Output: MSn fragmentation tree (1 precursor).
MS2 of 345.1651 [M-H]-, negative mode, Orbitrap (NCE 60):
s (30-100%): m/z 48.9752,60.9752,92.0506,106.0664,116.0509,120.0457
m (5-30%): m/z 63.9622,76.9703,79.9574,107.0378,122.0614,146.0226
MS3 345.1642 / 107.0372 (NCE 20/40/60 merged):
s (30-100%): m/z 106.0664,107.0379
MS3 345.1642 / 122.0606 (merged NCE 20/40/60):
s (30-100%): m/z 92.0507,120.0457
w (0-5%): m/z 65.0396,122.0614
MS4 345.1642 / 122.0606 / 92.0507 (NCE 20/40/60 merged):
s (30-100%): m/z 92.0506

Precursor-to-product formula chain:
C19H25N2O2S-, minus C13H20NOS gives C6H5NO-
C19H25N2O2S-, minus C12H17NOS gives C7H8NO-, minus CH2O gives C6H6N-
Q: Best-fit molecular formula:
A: C19H26N2O2S
Q: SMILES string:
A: C[S+]([O-])Cc1ccccc1NC(=O)NC1CC2CC1C1CCCC21
